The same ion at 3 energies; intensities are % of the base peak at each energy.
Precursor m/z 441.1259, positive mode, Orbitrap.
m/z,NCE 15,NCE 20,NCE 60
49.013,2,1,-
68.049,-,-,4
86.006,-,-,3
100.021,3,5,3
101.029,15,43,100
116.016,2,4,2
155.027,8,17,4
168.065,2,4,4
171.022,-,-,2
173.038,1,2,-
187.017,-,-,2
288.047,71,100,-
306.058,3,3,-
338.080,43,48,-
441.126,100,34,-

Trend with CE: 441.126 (C18H25N4O5S2+) dominant early, 101.029 (C4H7NS+) dominant late.
What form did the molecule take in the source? [M+H]+. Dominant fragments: 338.080 C14H16N3O5S+, 288.047 C10H14N3O3S2+, 101.029 C4H7NS+. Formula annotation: C18H24N4O5S2. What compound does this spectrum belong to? N-(3,5-DIMETHOXYPHENYL)-1-ETHYL-3-(THIOMORPHOLINE-4-SULFONYL)-1H-PYRAZOLE-4-CARBOXAMIDE. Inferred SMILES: C1CSCCN1S(=O)(=O)c1nn(CC)cc1C(=O)Nc1cc(OC)cc(OC)c1.
